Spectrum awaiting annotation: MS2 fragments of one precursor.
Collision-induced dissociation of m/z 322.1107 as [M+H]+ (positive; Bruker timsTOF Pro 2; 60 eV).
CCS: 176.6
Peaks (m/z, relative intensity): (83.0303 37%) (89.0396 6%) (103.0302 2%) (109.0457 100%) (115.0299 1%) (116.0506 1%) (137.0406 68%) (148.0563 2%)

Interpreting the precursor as [M+H]+ gives M = 322.1107 - 1.0073, i.e. 321.1034 Da.
49 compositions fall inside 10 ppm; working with C17H12FN5O (+2.6 ppm; RDBE 14).
Here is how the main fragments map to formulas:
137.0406 C8H6FO+, loss of C9H7N5
109.0457 C7H6F+, loss of C10H7N5O; fluorobenzyl
Explained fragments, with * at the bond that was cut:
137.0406 *C(=O)c1ccc(C)cc1F
109.0457 *c1ccc(C)cc1F
Structure: Cc1ccc(C(=O)Nc2cnn(-c3ncccc3C#N)c2)c(F)c1 (C17H12FN5O).
